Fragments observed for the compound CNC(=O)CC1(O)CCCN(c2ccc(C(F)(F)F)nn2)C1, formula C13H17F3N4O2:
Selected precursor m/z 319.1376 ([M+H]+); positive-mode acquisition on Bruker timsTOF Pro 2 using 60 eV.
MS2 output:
77.0389/100|79.0294/20|79.0545/54|94.0657/39|110.0604/22|116.0312/27|128.0312/47|144.0377/31|149.0327/33|158.0722/22|164.0434/58|167.0417/19|176.0437/100|200.0446/33|214.0591/81|242.0902/62
Ion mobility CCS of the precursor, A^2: 166.7
